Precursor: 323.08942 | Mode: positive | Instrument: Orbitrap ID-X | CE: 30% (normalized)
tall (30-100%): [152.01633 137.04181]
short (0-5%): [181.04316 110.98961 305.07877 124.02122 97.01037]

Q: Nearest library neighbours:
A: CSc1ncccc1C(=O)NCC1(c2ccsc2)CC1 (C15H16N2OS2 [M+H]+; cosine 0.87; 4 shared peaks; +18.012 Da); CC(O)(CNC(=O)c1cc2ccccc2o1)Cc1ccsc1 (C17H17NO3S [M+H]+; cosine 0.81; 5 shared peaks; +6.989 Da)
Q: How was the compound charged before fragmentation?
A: [M+H]+
Q: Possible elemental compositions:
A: C23H14S (+1.6 ppm), C13H15N4O4P (-2.9 ppm), C15H18N2O2S2 (+3.6 ppm); 45 CHNOPSFCl formulas within 5 ppm
Q: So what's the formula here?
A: C15H18N2O2S2
Q: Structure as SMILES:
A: C(NC(=O)c1cccnc1SC)C(C)(O)Cc1ccsc1
